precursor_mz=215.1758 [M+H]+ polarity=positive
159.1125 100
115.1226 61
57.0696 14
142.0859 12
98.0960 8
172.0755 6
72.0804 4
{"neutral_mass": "214.1681", "formula": "C11H22N2O2", "precursor_ion": "C11H23N2O2+", "fragments": "159.1125 C7H15N2O2+, 142.0859 C7H12NO2+, 115.1226 C6H15N2+, 98.0960 C6H12N+, 57.0696 C4H9+", "diagnostic_ions": "57.0696 = butyl cation", "smiles": "CC1(C)CN(C(=O)OC(C)(C)C)CCN1", "instrument": "Orbitrap ID-X", "collision_energy": "NCE 20"}
